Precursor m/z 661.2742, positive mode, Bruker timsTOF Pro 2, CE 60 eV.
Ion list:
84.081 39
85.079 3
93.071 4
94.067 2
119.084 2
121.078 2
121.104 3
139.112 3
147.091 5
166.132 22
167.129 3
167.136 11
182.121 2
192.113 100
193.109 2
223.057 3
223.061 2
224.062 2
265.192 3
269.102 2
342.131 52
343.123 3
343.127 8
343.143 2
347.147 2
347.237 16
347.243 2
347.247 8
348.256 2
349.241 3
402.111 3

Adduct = [2M+Na]+
Formula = C17H21NO5
Fragments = 342.131 C17H21NNaO5+; 93.071 C7H9+; 84.081 C5H10N+
Diagnostic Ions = 84.081 = tetrahydropyridinium (piperidine type)
Smiles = C=C1CCN(C(=O)c2ccc(OCC(=O)O)c(OCC)c2)CC1
Name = 2-[2-ethoxy-4-(4-methylidenepiperidine-1-carbonyl)phenoxy]acetic acid
